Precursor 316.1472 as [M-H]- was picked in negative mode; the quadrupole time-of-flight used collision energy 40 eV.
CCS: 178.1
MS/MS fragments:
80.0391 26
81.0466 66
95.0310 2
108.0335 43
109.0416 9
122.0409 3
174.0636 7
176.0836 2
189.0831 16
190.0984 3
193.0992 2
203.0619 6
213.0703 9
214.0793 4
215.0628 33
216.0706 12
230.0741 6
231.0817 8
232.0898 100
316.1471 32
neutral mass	317.1540
precursor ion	C17H19FN3O2-
formula	C17H20FN3O2
rdbe	9
smiles	Cc1nc(C(=O)N(Cc2ccc(F)cc2)C2CCOCC2)c[nH]1
